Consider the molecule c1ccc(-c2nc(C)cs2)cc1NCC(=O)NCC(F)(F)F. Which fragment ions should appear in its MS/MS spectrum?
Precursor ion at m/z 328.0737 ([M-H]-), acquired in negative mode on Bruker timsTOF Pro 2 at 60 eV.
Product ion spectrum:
high [30-100%]: 68.9956 [CF3-] 117.0450 [C7H5N2-] 141.0456 [C9H5N2-]. mid [5-30%]: 65.9982 [C3NO-] 70.9959 95.0252 113.0156 [C4H2FN2O-] 166.0395 168.0559 169.0396 174.0371 189.0496 [C10H9N2S-].
CCS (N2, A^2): 180.2
